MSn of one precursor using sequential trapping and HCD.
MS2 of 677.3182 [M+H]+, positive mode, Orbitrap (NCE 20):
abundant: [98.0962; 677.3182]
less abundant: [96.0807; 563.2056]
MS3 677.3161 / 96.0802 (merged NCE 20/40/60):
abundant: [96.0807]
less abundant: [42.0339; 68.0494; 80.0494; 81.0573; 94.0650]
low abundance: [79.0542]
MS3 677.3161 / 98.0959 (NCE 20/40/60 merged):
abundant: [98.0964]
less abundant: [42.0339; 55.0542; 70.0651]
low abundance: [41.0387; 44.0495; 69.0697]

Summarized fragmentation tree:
C35H40F3N8O3+, minus C29H30F3N7O3 gives C6H10N+
C35H40F3N8O3+, minus C29H28F3N7O3 gives C6H12N+
formula	C35H39F3N8O3
class	Benzenoids > Benzene and substituted derivatives > Anilides
name	NMS-P715
smiles	FC(F)(F)Oc1cc(C(=O)NC2CCN(C)CC2)ccc1Nc1ncc2c(n1)-c1c(c(C(=O)Nc3c(CC)cccc3CC)nn1C)CC2
